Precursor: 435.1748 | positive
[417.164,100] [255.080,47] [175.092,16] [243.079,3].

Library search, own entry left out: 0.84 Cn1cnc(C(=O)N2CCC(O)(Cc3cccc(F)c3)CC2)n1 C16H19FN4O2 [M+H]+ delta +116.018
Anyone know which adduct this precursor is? [M+H]+
Possible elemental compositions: C22H27FN2O4S (-0.1 ppm), C23H23FN6S (-3.2 ppm), C19H27N6O2PS (+4.9 ppm); 100 CHNOPSFCl formulas within 5 ppm
Candidate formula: C22H27FN2O4S
Which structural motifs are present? amide; alcohol; sulfonamide; benzene ring; piperidine; aryl fluoride
Substance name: N-ethyl-3-({4-[(2-fluorophenyl)methyl]-4-hydroxypiperidin-1-yl}sulfonyl)-N-methylbenzamide
Suggested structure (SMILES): CCN(C)C(=O)c1cccc(S(=O)(=O)N2CCC(O)(Cc3ccccc3F)CC2)c1
Instrument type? Orbitrap ID-X
Which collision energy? NCE 15
